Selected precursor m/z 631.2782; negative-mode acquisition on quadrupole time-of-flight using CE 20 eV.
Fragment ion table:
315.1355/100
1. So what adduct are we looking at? [2M-H]-
2. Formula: C17H20N2O4
3. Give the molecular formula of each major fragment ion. 315.1355 C17H19N2O4-
